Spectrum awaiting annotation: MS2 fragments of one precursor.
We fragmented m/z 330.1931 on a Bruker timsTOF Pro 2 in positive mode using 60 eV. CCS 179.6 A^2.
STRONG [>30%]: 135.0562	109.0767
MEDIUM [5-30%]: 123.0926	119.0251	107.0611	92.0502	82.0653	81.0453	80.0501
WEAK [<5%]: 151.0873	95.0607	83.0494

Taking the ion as [M+H]+, the neutral mass is 330.1931 - 1.0073 = 329.1858 Da.
26 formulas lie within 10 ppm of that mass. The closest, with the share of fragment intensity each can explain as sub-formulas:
C14H24FN5O3 -1.5 ppm, 93%
C17H23N5O2 +2.0 ppm, 97%
C15H28N3O3P -3.1 ppm, 93%
Given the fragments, C17H23N5O2 is the most plausible formula (+2.0 ppm; RDBE 9).
Annotated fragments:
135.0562 C7H7N2O+, loss of C10H17N3O
119.0251 C6H3N2O+, loss of C11H21N3O
109.0767 C6H9N2+, loss of C11H15N3O2
107.0611 C6H7N2+, loss of C11H17N3O2
92.0502 C6H6N+, loss of C11H18N4O2
81.0453 C4H5N2+, loss of C13H19N3O2
80.0501 C5H6N+, loss of C12H18N4O2
Which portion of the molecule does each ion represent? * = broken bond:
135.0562 *C(=O)Nc1ccc(C)nc1
119.0251 *C(=O)Nc1ccc(*)nc1
109.0767 *Nc1ccc(C)nc1
107.0611 *Nc1ccc(C)nc1
Pretty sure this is CCn1cc(C2OCCCC2NC(=O)Nc2ccc(C)nc2)cn1 - formula checks out as C17H23N5O2.
